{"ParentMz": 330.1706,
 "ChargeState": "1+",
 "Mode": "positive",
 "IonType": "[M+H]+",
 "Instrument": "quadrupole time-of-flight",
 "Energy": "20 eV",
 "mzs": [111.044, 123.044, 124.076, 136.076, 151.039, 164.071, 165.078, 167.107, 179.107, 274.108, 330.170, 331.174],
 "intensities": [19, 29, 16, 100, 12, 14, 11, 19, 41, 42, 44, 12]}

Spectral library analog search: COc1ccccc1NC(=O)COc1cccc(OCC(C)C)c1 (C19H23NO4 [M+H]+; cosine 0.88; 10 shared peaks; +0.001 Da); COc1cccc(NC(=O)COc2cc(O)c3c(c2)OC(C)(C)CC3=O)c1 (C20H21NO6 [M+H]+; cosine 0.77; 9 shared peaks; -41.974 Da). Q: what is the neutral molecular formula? C19H23NO4. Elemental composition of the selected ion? C19H24NO4+. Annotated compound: N-(4-methoxyphenyl)-2-[3-(2-methylpropoxy)phenoxy]acetamide. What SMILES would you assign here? COc1ccc(NC(=O)COc2cccc(OCC(C)C)c2)cc1.
